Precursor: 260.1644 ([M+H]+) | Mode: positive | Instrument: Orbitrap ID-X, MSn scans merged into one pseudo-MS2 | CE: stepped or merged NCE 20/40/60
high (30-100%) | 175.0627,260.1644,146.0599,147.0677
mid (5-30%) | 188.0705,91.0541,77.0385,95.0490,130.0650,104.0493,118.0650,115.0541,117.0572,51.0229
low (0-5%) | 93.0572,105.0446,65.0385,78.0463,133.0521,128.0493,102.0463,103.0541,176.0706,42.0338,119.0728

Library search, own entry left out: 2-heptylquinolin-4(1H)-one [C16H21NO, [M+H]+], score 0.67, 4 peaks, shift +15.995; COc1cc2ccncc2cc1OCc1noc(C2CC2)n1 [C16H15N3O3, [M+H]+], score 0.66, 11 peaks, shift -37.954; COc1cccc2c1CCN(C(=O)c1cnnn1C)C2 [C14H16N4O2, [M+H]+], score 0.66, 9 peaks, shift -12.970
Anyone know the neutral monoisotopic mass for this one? 259.1572
Formula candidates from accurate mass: C16H21NO2 (-0.4 ppm), C11H22ClN5 (+2.9 ppm), C9H21N7S (-3.1 ppm), C11H21F4NO (+4.6 ppm), C13H22FNO3 (-4.8 ppm); 6 CHNOPSFCl formulas within 5 ppm
Predicted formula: C16H21NO2
Annotated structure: CCCCCCCc1[nH]c2ccccc2c(=O)c1O
Name: 2-HEPTYL-3-HYDROXY-4-QUINOLONE
